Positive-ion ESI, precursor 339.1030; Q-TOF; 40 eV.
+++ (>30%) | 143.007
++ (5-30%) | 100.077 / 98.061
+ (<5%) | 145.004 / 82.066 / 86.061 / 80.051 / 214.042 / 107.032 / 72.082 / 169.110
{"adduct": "[M+H]+", "neutral_mass": "338.0946", "formula": "C15H16ClFN4O2", "groups": "amide; benzene ring; morpholine; aryl fluoride; aryl chloride", "name": "2-(2-chloro-6-fluorophenyl)-1-{2-[(1H-1,2,3-triazol-1-yl)methyl]morpholin-4-yl}ethan-1-one", "smiles": "c1cnnn1CC1CN(C(=O)Cc2c(F)cccc2Cl)CCO1"}
